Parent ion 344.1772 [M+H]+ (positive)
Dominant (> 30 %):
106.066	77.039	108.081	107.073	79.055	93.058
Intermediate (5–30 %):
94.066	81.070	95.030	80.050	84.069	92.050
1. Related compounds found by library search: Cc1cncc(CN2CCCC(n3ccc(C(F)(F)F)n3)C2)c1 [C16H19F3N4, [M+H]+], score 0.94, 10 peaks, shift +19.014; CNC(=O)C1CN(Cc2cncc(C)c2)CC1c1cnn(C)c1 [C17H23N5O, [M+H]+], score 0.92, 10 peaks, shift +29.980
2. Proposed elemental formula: C19H22FN3O2
3. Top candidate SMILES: Cc1cncc(CN2CCN(C(=O)COc3ccc(F)cc3)CC2)c1
4. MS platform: Bruker timsTOF Pro 2
5. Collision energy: 60 eV
6. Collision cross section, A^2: 182.6
